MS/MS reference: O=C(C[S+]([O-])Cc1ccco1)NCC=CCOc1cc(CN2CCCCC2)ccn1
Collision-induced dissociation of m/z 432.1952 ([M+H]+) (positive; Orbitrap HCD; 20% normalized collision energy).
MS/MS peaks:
81.033 (28, C5H5O+), 119.086 (29), 135.080 (7), 159.035 (22, C6H9NO2S+), 193.134 (89, C11H17N2O+), 240.069 (51, C11H14NO3S+), 351.161 (100), 432.195 (4, C22H30N3O4S+)
